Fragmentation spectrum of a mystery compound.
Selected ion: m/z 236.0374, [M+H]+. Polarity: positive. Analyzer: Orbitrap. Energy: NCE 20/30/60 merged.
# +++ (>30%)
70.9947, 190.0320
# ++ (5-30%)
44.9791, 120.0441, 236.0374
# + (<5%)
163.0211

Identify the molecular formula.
C11H9NO3S
Which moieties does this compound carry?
carboxylic acid; phenol; benzene ring; thiazole
Give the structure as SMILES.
O=C(O)Cc1csc(-c2ccc(O)cc2)n1
